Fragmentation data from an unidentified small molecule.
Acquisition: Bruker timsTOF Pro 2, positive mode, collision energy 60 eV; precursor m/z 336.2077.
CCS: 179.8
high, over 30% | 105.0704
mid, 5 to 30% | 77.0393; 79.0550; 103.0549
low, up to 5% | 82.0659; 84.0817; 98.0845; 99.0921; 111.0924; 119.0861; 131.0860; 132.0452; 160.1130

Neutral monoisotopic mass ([M+H]+): 336.2077 - 1.0073 = 335.2004 Da
Mass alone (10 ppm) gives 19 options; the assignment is C21H25N3O, error +2.0 ppm, RDBE 11.
Which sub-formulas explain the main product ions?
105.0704 C8H9+, loss of C13H17N3O
103.0549 C8H7+, loss of C13H19N3O
79.0550 C6H7+, loss of C15H19N3O
77.0393 C6H5+, loss of C15H21N3O; phenyl
For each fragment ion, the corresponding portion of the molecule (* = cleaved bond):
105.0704 *Cc1ccccc1C
103.0549 *Cc1ccccc1C
79.0550 *c1ccccc1*
77.0393 *c1ccccc1*
Name: 2-({4-[(2-methylphenyl)methyl]-1,4-diazepan-1-yl}methyl)-1,3-benzoxazole; Formula: C21H25N3O; SMILES: c1(CN2CCCN(Cc3ccccc3C)CC2)nc2ccccc2o1
